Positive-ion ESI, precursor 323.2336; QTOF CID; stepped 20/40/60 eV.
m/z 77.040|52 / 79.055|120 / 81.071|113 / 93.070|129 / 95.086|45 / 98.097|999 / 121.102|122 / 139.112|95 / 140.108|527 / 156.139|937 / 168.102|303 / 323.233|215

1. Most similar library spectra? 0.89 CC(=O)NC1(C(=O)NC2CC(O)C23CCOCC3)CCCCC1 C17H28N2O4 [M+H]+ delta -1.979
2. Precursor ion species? [M+H]+
3. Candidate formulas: C15H31FN2O4 (-1.4 ppm), C18H30N2O3 (+2.1 ppm), C16H32F2N2S (+2.8 ppm), C18H30F4 (-6.3 ppm), C18H33ClF2 (+7.6 ppm); 15 CHNOPSFCl formulas within 10 ppm
4. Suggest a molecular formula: C18H30N2O3
5. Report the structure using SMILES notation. C(C1CCC1)C(NC(C)=O)C(=O)N1CCC12CCC(CO)CC2
